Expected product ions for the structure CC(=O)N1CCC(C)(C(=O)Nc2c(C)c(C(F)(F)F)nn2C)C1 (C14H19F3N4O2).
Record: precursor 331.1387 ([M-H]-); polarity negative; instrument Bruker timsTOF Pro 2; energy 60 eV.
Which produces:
# DOMINANT (above 30% of base peak)
163.036, 178.060
# INTERMEDIATE (5-30%)
190.024, 246.086
# MINOR (below 5%)
143.029, 158.053, 170.018, 289.129
Ion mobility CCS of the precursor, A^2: 174.8
